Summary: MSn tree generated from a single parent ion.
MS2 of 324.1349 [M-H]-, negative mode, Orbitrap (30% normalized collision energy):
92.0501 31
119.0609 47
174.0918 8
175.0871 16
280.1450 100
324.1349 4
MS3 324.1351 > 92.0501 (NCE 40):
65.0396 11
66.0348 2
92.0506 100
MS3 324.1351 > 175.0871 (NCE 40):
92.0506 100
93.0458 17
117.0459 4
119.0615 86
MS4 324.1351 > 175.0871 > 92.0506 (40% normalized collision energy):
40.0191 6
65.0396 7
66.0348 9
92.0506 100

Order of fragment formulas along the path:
C18H18N3O3- -(C12H12N2O3)-> C6H6N-
C18H18N3O3- -(C8H7NO2)-> C10H11N2O- -(C4H5NO)-> C6H6N-
Neutral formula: C18H19N3O3. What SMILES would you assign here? O=C(O)c1cccc(N2CCCC(C(=O)Nc3ccccc3)C2)n1. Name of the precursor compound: 6-[3-(phenylcarbamoyl)piperidin-1-yl]pyridine-2-carboxylic acid.
